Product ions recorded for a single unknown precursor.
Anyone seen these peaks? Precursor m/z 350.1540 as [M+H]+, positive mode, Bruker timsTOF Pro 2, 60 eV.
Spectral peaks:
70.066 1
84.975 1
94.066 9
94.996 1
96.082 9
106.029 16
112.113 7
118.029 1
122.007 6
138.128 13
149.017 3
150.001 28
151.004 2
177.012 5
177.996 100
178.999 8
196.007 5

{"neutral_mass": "349.1460", "precursor_ion": "C17H24N3O3S+", "fragments": "177.996 C8H4NO2S+, 177.012 C8H5N2OS+, 150.001 C7H4NOS+, 138.128 C9H16N+, 122.007 C6H4NS+, 112.113 C7H14N+, 96.082 C6H10N+, 94.066 C6H8N+", "formula": "C17H23N3O3S", "rdbe": "8", "groups": "amide; alcohol; tertiary amine; piperidine; furan; thiazole", "smiles": "CC1CCN(CC(O)CNC(=O)c2csc(-c3ccoc3)n2)CC1"}
